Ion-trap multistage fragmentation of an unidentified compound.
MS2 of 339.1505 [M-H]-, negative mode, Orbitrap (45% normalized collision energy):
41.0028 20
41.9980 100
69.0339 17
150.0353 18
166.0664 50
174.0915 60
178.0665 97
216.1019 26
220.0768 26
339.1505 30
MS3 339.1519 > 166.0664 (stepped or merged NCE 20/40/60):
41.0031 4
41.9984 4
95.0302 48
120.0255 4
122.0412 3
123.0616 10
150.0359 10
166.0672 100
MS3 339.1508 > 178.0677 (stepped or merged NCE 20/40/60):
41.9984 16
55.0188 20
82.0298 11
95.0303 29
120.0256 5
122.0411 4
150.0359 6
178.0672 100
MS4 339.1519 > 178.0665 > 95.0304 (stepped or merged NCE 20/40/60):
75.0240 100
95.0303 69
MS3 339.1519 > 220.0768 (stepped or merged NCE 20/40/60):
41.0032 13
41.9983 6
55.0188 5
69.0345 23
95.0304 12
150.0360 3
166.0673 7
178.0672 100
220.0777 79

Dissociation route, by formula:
C20H20FN2O2- -(C8H12FNO2)-> C12H8N-
C20H20FN2O2- -(C10H11NO)-> C10H9FNO-
Composition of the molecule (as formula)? C20H21FN2O2
Proposed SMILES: Cc1ccc(CN2CC(C(=O)CNc3ccc(F)cc3)CC2=O)cc1
